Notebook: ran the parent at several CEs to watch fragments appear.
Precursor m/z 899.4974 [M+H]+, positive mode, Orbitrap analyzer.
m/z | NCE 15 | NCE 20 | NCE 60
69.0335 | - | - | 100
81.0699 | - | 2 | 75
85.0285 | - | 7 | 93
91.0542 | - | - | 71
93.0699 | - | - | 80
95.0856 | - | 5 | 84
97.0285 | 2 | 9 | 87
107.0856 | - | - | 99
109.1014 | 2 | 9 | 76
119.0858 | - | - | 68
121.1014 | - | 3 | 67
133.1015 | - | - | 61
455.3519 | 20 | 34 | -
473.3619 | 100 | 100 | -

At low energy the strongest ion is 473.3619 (C30H49O4+), but at high energy 69.0335 (C4H5O+) outgrows it.
Question: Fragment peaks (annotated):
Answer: 473.3619 C30H49O4+; 455.3519 C30H47O3+; 109.1014 C8H13+; 107.0856 C8H11+; 97.0285 C5H5O2+; 95.0856 C7H11+; 93.0699 C7H9+; 91.0542 C7H7+
Question: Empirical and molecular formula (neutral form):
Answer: C46H74O17
Question: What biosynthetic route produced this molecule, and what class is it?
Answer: Terpenoids; Triterpenoids
Question: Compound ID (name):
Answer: Bacopasaponin C
Question: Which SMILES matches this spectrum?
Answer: CC1(O)C(C=C(C)C)COC23CC4(CO2)C(CCC2C5(C)CCC(OC6OCC(O)C(OC7OC(CO)C(O)C(O)C7O)C6OC6OC(CO)C(O)C6O)C(C)(C)C5CCC24C)C31
